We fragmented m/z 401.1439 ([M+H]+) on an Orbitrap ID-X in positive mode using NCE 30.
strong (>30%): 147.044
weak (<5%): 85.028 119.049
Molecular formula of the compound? C18H24O10. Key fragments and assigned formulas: 147.044 C9H7O2+. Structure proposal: O(CC(O)COC(=O)C=Cc1ccc(O)cc1)C1OC(CO)C(O)C(O)C1O. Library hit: Regaloside A. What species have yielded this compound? Lilium brownii, Lilium auratum, Fritillaria camschatcensis, Lilium tenuifolium and 7 more.
